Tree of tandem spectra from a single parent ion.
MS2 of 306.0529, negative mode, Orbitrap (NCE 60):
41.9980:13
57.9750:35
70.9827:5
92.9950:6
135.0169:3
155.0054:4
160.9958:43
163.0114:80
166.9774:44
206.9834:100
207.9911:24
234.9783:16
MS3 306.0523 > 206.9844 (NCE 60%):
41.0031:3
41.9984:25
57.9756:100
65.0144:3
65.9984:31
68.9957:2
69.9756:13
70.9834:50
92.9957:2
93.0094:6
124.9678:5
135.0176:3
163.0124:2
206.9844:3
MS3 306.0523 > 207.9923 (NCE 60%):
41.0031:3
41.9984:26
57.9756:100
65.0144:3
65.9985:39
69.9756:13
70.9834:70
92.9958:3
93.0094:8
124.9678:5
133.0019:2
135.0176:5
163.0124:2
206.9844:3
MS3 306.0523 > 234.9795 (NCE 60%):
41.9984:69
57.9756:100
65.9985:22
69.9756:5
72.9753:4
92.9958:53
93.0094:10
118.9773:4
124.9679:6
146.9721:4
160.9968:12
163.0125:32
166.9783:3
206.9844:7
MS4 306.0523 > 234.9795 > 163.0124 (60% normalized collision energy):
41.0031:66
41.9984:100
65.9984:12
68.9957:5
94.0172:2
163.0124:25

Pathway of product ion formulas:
C11H11F3N3O2S- -(C5H9NO)-> C6H2F3N2OS-
C11H11F3N3O2S- -(C5H8NO)-> C6H3F3N2OS-
C11H11F3N3O2S- -(C4H9N)-> C7H2F3N2O2S- -(C2OS)-> C5H2F3N2O-
adduct	[M-H]-
formula	C11H12F3N3O2S
smiles	O=C(CSc1nc(=O)cc(C(F)(F)F)[nH]1)N1CCCC1
